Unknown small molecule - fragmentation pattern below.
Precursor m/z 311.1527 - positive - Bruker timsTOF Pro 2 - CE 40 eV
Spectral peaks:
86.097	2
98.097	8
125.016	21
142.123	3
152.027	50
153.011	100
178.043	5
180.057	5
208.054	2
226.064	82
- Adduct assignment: [M+H]+
- Identify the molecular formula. C16H23ClN2O2
- Structure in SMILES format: Cc1cc(Cl)ccc1C(=O)NC(CO)CN1CCCCC1
